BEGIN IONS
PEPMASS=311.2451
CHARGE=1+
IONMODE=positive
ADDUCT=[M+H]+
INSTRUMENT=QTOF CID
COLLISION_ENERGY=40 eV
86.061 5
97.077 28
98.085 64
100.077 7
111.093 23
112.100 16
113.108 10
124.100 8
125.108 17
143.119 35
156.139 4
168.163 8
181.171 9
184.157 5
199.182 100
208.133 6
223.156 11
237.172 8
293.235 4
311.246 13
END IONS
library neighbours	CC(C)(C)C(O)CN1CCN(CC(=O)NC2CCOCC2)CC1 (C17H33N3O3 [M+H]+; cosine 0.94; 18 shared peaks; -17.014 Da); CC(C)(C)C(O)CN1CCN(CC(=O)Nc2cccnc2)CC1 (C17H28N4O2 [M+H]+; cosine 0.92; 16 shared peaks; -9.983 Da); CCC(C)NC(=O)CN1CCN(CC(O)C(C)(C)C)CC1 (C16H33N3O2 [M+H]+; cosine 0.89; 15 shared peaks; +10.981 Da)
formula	C16H30N4O2
smiles	CN(CCC#N)C(=O)CN1CCN(CC(O)C(C)(C)C)CC1
